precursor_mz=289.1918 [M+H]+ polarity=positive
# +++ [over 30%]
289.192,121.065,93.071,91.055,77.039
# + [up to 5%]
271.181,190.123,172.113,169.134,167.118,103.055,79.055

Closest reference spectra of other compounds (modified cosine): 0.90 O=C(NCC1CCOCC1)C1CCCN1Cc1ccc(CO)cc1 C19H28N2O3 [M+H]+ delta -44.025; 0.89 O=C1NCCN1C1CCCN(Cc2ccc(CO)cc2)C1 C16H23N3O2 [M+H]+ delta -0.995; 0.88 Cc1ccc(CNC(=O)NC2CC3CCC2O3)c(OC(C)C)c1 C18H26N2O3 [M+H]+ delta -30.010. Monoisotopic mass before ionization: 288.1838. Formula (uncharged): C17H24N2O2. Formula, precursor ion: C17H25N2O2+. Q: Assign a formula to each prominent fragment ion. 271.181 C17H23N2O+, 190.123 C12H16NO+, 169.134 C9H17N2O+, 121.065 C8H9O+, 93.071 C7H9+, 91.055 C7H7+, 77.039 C6H5+. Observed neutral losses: H2O (water) to 271.181. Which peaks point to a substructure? 91.055 = benzyl/tropylium, 77.039 = phenyl. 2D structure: O=C(NC1CCN(Cc2ccc(CO)cc2)C1)C1CCC1. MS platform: Bruker timsTOF Pro 2. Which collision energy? 20/40/60 eV combined. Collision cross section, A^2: 174.7.
